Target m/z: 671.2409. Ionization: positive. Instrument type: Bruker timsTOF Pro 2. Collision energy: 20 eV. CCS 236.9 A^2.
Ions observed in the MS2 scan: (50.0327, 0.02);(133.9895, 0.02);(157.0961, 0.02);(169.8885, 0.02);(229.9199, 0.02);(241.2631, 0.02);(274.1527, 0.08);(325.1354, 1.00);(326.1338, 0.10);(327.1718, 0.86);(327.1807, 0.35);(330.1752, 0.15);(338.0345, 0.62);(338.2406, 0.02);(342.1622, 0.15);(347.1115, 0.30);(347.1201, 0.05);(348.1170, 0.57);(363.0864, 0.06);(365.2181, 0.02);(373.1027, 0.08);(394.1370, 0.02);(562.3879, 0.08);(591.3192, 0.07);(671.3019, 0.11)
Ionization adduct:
[2M+Na]+
Molecular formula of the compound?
C14H20N4O3S
Compound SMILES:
COc1cccc(Cn2nnc(C(C)(C)S(C)(=O)=O)n2)c1C
Can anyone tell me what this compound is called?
5-(2-methanesulfonylpropan-2-yl)-2-[(3-methoxy-2-methylphenyl)methyl]-2H-1,2,3,4-tetrazole
